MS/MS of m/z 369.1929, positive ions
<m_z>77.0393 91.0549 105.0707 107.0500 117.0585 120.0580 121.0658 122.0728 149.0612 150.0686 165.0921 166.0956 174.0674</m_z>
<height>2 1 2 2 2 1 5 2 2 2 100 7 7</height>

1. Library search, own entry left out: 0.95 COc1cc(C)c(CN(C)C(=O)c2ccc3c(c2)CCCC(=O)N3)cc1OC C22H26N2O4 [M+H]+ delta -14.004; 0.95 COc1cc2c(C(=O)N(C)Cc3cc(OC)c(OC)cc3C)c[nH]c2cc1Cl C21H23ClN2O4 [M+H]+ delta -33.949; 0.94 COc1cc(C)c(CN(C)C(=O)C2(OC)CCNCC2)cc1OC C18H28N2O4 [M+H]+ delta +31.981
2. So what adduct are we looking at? [M+H]+
3. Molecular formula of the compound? C20H24N4O3
4. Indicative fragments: 121.0658 = methoxybenzyl; 107.0500 = hydroxybenzyl
5. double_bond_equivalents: 11
6. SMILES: COc1cc(C)c(CN(C)Cc2c(O)nnn2-c2ccccc2)cc1OC
7. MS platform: Bruker timsTOF Pro 2
8. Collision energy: stepped 20/40/60 eV
9. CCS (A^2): 185.7
